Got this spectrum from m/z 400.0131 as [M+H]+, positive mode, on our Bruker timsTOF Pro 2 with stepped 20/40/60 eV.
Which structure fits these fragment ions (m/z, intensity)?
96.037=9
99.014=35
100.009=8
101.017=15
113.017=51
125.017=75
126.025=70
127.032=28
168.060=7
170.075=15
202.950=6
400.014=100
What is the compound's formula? C15H15BrFN3O2S. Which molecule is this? 2-(4-bromo-2-fluorophenoxy)-1-[4-(1,3-thiazol-2-yl)piperazin-1-yl]ethan-1-one. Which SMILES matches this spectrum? O=C(COc1ccc(Br)cc1F)N1CCN(c2nccs2)CC1.
